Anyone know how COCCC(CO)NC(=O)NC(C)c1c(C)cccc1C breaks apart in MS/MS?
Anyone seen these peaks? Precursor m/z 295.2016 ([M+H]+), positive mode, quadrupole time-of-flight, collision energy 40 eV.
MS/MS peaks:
(70.0662,22) / (71.0503,11) / (74.0611,16) / (91.0549,9) / (105.0705,24) / (120.1026,17) / (131.0858,30) / (133.1019,100)
CCS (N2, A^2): 166.0
